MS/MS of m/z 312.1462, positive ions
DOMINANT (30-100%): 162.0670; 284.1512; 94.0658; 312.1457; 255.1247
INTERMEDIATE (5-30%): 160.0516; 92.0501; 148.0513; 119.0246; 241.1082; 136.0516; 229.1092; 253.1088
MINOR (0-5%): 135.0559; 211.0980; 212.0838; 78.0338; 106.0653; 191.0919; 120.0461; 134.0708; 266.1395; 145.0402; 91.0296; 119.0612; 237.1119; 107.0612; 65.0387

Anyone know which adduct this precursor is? [M+H]+. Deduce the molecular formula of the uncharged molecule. C16H17N5O2. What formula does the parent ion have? C16H18N5O2+. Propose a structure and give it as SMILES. Cc1cccc(C(=O)Nc2ccc(N3CCNC(=O)C3)nc2)n1. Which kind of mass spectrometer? Bruker timsTOF Pro 2. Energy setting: stepped 20/40/60 eV. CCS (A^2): 181.1.
